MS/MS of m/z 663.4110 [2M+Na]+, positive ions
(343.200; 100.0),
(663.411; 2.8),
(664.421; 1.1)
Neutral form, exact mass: 320.2100. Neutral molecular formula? C18H28N2O3. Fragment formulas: 343.200 C18H28N2NaO3+. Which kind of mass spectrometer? Bruker timsTOF Pro 2. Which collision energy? 20 eV. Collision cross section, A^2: 255.8.
